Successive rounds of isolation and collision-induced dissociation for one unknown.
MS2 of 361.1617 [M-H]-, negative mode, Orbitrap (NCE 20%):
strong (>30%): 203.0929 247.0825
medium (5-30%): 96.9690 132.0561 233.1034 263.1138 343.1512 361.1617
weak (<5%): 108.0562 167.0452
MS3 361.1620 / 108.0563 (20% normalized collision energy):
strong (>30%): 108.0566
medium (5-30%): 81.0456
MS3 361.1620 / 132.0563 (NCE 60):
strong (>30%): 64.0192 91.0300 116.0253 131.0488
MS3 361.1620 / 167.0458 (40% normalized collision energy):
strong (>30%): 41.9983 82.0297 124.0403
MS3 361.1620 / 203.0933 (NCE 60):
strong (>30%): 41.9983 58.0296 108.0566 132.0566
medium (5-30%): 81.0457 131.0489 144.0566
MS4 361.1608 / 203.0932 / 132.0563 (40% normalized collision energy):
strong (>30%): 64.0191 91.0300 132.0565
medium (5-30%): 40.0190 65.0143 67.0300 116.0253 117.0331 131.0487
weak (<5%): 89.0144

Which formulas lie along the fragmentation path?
C16H21N6O4-, minus C11H15N3O4 gives C5H6N3-
C16H21N6O4-, minus C9H15N3O4 gives C7H6N3-
C16H21N6O4-, minus C9H14N4O gives C7H7N2O3-
C16H21N6O4-, minus C6H10N2O3 gives C10H11N4O-, minus C3H5NO gives C7H6N3-
Q: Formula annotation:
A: C16H22N6O4
Q: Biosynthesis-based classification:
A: Amino acids and Peptides; Small peptides; Tripeptides
Q: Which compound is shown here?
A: protirelin
Q: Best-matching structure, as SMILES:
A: C1CC(C(=O)NC(Cc2cnc[nH]2)C(=O)N2CCCC2C(N)=O)NC1=O
